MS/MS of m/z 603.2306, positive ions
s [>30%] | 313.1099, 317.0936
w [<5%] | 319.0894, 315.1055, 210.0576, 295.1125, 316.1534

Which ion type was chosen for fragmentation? [2M+Na]+. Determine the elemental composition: C14H18N4OS. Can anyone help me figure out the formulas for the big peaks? 313.1099 C14H18N4NaOS+. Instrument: Bruker timsTOF Pro 2. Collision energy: 20/40/60 eV combined. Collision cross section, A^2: 237.1.
